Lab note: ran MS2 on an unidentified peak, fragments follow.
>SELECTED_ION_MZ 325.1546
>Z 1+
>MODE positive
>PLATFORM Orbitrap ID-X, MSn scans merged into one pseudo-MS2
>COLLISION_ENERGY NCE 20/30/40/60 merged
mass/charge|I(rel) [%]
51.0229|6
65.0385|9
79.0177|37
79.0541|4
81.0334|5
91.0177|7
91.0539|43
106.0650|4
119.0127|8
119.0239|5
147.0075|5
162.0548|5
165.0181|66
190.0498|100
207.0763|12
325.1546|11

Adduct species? [M+H]+
Elemental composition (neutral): C19H20N2O3
Structure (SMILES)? CC(CNC(=O)c1ccc2c(c1)C(=O)NCCO2)c1ccccc1
Name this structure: 5-oxo-N-(2-phenylpropyl)-2,3,4,5-tetrahydro-1,4-benzoxazepine-7-carboxamide
